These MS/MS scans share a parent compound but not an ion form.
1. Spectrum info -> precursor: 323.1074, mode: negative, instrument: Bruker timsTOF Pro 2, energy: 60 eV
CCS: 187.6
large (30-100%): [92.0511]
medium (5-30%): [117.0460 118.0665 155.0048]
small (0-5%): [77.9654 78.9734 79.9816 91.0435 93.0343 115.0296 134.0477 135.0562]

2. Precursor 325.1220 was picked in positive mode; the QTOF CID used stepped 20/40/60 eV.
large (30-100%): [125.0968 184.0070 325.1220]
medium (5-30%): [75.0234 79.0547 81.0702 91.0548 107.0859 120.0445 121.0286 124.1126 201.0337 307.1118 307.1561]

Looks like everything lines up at 324.1147 from 323.1074 as [M-H]-, 324.1147 from 325.1220 as [M+H]+ neutral.
- Candidate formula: C15H20N2O4S
- Major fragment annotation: from the [M+H]+ precursor, 184.0070 C7H6NO3S+, 125.0968 C8H13O+, 121.0286 C7H5O2+, 91.0548 C7H7+, 75.0234 C6H3+
- SMILES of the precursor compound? CC1(NC(=O)c2ccc(S(N)(=O)=O)cc2)CCOC1C1CC1
- What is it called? N-(2-cyclopropyl-3-methyloxolan-3-yl)-4-sulfamoylbenzamide
